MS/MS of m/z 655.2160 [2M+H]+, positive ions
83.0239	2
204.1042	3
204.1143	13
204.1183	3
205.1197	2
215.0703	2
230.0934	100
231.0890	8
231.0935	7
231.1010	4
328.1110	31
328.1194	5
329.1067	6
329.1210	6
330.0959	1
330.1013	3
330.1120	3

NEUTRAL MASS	327.1041
FORMULA	C17H17N3O2S
SMILES	COc1cccc(-c2cc(NC(=O)Cc3cccs3)n(C)n2)c1
NAME	N-[3-(3-methoxyphenyl)-1-methyl-1H-pyrazol-5-yl]-2-(thiophen-2-yl)acetamide
INSTRUMENT	Bruker timsTOF Pro 2
COLLISION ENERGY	60 eV
CCS	246.4
